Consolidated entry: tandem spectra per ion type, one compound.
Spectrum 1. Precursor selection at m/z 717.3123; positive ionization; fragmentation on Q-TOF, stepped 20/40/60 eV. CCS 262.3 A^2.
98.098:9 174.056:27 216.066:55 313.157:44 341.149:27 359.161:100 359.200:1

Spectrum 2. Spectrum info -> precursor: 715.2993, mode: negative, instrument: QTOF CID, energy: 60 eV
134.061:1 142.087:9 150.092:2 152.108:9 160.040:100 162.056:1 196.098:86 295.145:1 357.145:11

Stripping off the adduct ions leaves 358.1525 from 717.3123 as [2M+H]+, 358.1533 from 715.2993 as [2M-H]-.
- Anyone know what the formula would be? C19H22N2O5
- Assign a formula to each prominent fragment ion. from the [2M-H]- precursor, 357.145 C19H21N2O5-, 196.098 C10H14NO3-, 160.040 C9H6NO2-, 152.108 C9H14NO-, 142.087 C7H12NO2-
- Enter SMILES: Cc1ccc2c(c1)C(=O)N(CCC(=O)NC1(C(=O)O)CCCCC1)C2=O
